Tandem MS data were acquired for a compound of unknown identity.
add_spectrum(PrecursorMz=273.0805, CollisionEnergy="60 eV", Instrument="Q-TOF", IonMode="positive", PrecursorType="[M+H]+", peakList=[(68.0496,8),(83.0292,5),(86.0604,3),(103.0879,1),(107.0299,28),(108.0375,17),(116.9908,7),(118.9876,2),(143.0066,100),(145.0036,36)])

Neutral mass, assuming [M+H]+: 273.0805 - 1.0073 = 272.0732 Da.
formula_candidates=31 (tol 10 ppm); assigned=C12H14ClFN2O2; error=+1.6 ppm; rdbe=6
The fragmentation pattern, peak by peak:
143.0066 C7H5ClF+, loss of C5H10N2O2
108.0375 C7H5F+, loss of C5H10ClN2O2
107.0299 C7H4F+, loss of C5H11ClN2O2
86.0604 C4H8NO+, loss of C8H7ClFNO
68.0496 C4H6N+, loss of C8H9ClFNO2
Fragment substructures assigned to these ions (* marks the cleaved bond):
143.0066 *Cc1c(F)cccc1Cl
108.0375 *Cc1c(*)cccc1F
107.0299 *Cc1c(*)cccc1F
86.0604 *C1CNCC1O
What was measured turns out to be C1(O)CNCC1NC(=O)Cc1c(F)cccc1Cl, i.e. C12H14ClFN2O2.
